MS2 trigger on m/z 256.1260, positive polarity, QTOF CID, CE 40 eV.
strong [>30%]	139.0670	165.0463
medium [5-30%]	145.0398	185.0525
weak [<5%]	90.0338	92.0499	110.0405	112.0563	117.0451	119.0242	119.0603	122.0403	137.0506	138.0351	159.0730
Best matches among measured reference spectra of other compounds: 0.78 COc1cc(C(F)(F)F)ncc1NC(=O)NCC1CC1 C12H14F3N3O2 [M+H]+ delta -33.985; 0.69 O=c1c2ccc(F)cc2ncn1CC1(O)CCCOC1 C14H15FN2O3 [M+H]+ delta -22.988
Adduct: [M+H]+
Neutral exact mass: 255.1183
Give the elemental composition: C12H15F2N3O
Assign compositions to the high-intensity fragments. 185.0525 C8H7F2N2O+; 165.0463 C8H6FN2O+; 159.0730 C7H9F2N2+; 145.0398 C8H5N2O+; 139.0670 C7H8FN2+
Structural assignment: Cc1cc(NC(=O)NC2CC2C)cnc1C(F)F
